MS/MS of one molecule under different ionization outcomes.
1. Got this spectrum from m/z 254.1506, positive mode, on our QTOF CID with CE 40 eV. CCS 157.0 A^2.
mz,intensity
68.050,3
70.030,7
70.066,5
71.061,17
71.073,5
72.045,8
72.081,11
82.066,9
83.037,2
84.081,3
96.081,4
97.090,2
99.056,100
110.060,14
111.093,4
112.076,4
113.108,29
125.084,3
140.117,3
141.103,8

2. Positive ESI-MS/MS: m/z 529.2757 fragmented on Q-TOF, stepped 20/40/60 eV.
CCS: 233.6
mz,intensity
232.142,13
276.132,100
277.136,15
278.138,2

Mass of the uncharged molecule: 253.1433 from 254.1506 as [M+H]+, 253.1432 from 529.2757 as [2M+Na]+.
{"formula": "C12H19N3O3", "fragments": "from the [2M+Na]+ precursor, 276.132 C12H19N3NaO3+; 232.142 C11H19N3NaO+", "name": "3-[2-oxo-1-(propan-2-yl)pyrrolidin-3-yl]-5-propyl-2,3-dihydro-1,3,4-oxadiazol-2-one", "smiles": "CCCc1nn(C2CCN(C(C)C)C2=O)c(=O)o1"}
